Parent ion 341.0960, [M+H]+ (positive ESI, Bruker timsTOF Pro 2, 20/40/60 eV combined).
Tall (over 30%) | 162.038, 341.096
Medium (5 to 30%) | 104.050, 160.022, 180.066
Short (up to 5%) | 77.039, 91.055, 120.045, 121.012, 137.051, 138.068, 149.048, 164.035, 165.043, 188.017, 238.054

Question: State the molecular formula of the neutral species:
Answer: C18H16N2O3S
Question: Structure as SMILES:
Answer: COc1cc(NC(=O)c2cnc(-c3ccccc3)s2)cc(OC)c1
